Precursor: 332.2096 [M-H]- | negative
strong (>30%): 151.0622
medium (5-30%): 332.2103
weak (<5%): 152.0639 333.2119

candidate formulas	C17H27N5O2 (+1.2 ppm), C17H35NOS2 (+2.6 ppm), C16H32ClN3O2 (-4.3 ppm), C12H27F4N5O (+5.1 ppm); 12 CHNOPSFCl formulas within 10 ppm
formula	C17H27N5O2
fragments	151.0622 C6H7N4O-
rdbe	7
smiles	CCc1nc(CNC(=O)N2CC3(CCC3)C2C2CCOCC2)n[nH]1
name	N-[(5-ethyl-1H-1,2,4-triazol-3-yl)methyl]-1-(oxan-4-yl)-2-azaspiro[3.3]heptane-2-carboxamide
instrument	Bruker timsTOF Pro 2
collision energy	stepped 20/40/60 eV
ccs	190.9
